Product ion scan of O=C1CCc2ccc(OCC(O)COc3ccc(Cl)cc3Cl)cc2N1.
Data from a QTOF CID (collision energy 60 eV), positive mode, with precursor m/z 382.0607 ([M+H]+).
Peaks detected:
mass/charge,rel. int.
134.061,41
135.069,37
147.068,30
148.076,25
163.063,94
174.092,84
176.071,100
190.087,29
Ion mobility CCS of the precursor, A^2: 178.8
